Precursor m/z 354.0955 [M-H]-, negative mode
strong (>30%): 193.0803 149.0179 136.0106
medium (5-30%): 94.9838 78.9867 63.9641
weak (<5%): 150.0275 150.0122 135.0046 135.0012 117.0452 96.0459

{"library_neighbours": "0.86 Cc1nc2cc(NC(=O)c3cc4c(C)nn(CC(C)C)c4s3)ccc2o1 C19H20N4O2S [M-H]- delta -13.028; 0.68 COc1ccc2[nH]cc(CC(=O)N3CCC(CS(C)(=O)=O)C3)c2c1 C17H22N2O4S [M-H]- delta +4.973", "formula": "C15H21N3O3S2", "smiles": "Cc1nn(CC(C)C)c2sc(C(=O)NC3CCS(=O)(=O)C3)cc12", "instrument": "Bruker timsTOF Pro 2", "collision_energy": "60 eV", "ccs": "192.3"}
